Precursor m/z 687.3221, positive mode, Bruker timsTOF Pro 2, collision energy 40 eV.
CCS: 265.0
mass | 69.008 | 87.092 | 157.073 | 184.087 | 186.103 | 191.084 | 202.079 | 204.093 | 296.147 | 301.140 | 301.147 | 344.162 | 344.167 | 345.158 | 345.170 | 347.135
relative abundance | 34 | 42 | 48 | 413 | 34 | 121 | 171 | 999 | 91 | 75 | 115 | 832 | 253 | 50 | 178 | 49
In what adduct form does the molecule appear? [2M+H]+
Q: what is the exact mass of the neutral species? 343.1557
Formula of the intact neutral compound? C16H18FN7O
Give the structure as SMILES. CCCc1noc(CNc2ccc(F)c(-n3nnnc3C3CC3)c2)n1
Title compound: 3-(5-cyclopropyl-1H-1,2,3,4-tetrazol-1-yl)-4-fluoro-N-[(3-propyl-1,2,4-oxadiazol-5-yl)methyl]aniline
